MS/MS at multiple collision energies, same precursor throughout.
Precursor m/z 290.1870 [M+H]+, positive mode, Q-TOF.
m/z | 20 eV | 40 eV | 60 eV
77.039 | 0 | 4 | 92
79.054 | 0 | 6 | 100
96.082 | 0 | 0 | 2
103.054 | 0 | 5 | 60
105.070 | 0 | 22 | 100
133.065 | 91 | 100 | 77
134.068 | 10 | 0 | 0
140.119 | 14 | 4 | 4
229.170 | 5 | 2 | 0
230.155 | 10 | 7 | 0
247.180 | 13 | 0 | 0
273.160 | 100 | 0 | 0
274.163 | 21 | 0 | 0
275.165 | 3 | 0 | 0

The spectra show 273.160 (C16H21N2O2+) as the strongest signal at low energy, with 105.070 (C8H9+) taking its place at high energy.
Formula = C16H23N3O2
Smiles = CCc1ccc(C(=O)N2CCCCC2CNC(N)=O)cc1
